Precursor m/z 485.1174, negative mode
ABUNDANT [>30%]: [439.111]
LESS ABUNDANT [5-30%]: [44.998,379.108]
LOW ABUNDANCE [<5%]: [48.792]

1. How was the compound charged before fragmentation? [M+HCOO]-
2. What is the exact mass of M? 440.1188
3. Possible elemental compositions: C10H26ClFN8O4S2 (+0.2 ppm), C25H22ClFO4 (+0.3 ppm), C18H24N4O5S2 (+0.9 ppm), C18H28Cl2FN2O3P (-1.5 ppm), C25H25ClO3S (-4.8 ppm); 149 CHNOPSFCl formulas within 5 ppm
4. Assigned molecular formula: C18H24N4O5S2
5. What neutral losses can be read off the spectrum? CH2O2 (formic acid from the adduct) to 439.111
6. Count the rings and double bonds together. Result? 9
7. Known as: N-(3,5-DIMETHOXYPHENYL)-1-ETHYL-3-(THIOMORPHOLINE-4-SULFONYL)-1H-PYRAZOLE-4-CARBOXAMIDE
8. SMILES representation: S1CCN(S(=O)(=O)c2nn(CC)cc2C(=O)Nc2cc(OC)cc(OC)c2)CC1
9. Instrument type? Orbitrap ID-X
10. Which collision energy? 15% (normalized)
